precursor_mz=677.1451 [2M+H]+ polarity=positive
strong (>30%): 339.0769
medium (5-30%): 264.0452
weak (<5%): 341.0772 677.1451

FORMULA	C13H14N4O5S
INSTRUMENT	Bruker timsTOF Pro 2
COLLISION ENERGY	20 eV
CCS	240.1
